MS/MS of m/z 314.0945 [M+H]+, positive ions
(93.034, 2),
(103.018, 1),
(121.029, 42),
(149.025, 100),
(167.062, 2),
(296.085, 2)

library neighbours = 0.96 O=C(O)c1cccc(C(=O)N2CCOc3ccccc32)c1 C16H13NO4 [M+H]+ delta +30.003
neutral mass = 313.0863
formula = C16H12FN3O3
fragments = 149.025 C8H5O3+, 121.029 C7H5O2+
groups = carboxylic acid; amide; benzene ring; imidazole; aryl fluoride
smiles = Cn1c(NC(=O)c2cccc(C(=O)O)c2)nc2cc(F)ccc21
instrument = Bruker timsTOF Pro 2
collision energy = 40 eV
ccs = 172.7
